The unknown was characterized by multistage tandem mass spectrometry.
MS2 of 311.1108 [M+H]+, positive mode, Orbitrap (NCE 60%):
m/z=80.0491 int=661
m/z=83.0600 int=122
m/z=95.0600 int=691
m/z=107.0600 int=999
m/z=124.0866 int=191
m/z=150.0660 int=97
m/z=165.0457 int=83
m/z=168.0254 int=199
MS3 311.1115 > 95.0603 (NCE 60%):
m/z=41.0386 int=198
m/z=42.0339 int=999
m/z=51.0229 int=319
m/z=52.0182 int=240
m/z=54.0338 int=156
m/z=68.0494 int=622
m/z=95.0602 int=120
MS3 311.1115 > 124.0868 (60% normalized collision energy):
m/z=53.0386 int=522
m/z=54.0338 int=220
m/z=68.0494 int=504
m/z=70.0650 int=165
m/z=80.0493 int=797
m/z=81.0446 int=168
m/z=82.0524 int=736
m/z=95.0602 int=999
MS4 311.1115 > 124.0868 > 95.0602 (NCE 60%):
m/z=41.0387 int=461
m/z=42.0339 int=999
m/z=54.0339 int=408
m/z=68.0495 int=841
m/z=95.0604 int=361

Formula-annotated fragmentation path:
C14H14F3N4O+ -(C9H7F3N2O)-> C5H7N2+
C14H14F3N4O+ -(C8H4F3NO)-> C6H10N3+ -(CH3N)-> C5H7N2+
Chemical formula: C14H13F3N4O
Write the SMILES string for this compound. O=C(Nc1ccccc1C(F)(F)F)N1CCc2nc[nH]c2C1
What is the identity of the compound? N-[2-(TRIFLUOROMETHYL)PHENYL]-1H,4H,5H,6H,7H-IMIDAZO[4,5-C]PYRIDINE-5-CARBOXAMIDE
